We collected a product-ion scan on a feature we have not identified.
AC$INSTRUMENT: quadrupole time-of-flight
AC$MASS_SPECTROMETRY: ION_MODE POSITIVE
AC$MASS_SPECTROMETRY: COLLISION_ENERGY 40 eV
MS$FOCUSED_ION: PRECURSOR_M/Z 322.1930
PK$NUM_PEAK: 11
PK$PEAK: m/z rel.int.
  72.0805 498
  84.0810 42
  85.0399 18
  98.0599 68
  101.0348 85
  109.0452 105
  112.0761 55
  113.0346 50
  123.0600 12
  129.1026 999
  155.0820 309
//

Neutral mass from [M+H]+: 322.1930 - 1.0073 = 321.1857 Da.
Of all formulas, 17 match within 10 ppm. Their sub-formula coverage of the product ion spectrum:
C17H24FN3O2 +1.5 ppm, 74%
C14H25F2N3O3 -2.1 ppm, 70%
C10H21F2N9O +6.3 ppm, 54%
C12H27N5O3S +7.0 ppm, 70%
C14H28FN3O2S -9.0 ppm, 70%
C17H24FN3O2 (+1.5 ppm, RDBE 7) gives the best fit to the product ions.
Formulas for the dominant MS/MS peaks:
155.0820 C7H11N2O2+, loss of C10H14FN
129.1026 C6H13N2O+, loss of C11H12FNO
112.0761 C6H10NO+, loss of C11H15FN2O
109.0452 C7H6F+, loss of C10H19N3O2; fluorobenzyl
101.0348 C3H5N2O2+, loss of C14H20FN
98.0599 C5H8NO+, loss of C12H17FN2O
72.0805 C4H10N+, loss of C13H15FN2O2
Answer: C17H24FN3O2, CC(C)(CNC(=O)NCC(=O)N1CCCC1)c1cccc(F)c1
